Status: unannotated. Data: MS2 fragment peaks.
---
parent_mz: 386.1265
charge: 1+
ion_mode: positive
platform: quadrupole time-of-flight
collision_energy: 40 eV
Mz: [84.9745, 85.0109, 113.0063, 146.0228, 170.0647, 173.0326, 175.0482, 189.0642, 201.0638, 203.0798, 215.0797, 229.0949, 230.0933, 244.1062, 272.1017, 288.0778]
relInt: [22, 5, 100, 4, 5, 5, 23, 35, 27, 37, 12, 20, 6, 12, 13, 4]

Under [M+H]+, neutral M equals 386.1265 - 1.0073 = 385.1192 Da.
Of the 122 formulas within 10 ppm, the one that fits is C16H18F3N5OS (+2.1 ppm, RDBE 9).
Observed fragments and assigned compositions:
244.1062 C11H13F3N3+, loss of C5H6N2OS
229.0949 C11H12F3N2+, loss of C5H7N3OS
215.0797 C10H10F3N2+, loss of C6H9N3OS
203.0798 C9H10F3N2+, loss of C7H9N3OS
201.0638 C9H8F3N2+, loss of C7H11N3OS
189.0642 C8H8F3N2+, loss of C8H11N3OS
175.0482 C7H6F3N2+, loss of C9H13N3OS
173.0326 C7H4F3N2+, loss of C9H15N3OS
146.0228 C6H3F3N+, loss of C10H16N4OS
Q: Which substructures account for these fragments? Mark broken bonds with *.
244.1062 *N1CCCN(c2ccc(C(F)(F)F)cn2)CC1
229.0949 *CCCN(CC*)c1ccc(C(F)(F)F)cn1
146.0228 *c1ccc(C(F)(F)F)cn1
We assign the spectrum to 1-(4-ethyl-1,2,3-thiadiazole-5-carbonyl)-4-[5-(trifluoromethyl)pyridin-2-yl]-1,4-diazepane, formula C16H18F3N5OS, SMILES CCc1nnsc1C(=O)N1CCCN(c2ccc(C(F)(F)F)cn2)CC1.
